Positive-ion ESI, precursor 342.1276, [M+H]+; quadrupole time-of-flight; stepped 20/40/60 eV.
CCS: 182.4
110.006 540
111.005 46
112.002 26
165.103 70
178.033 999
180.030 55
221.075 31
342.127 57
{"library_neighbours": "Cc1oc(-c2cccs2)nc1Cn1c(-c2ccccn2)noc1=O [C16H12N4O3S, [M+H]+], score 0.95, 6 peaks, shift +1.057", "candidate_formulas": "C18H19N3O2S (+1.5 ppm), C10H23N5O4S2 (+3.5 ppm), C14H23Cl2F2N3 (-9.9 ppm); 65 CHNOPSFCl formulas within 10 ppm", "formula": "C18H19N3O2S", "fragments": "221.075 C11H13N2OS+, 178.033 C9H8NOS+, 165.103 C9H13N2O+", "smiles": "Cc1oc(-c2ccsc2)nc1CN(C)CC(=O)Nc1ccccc1"}
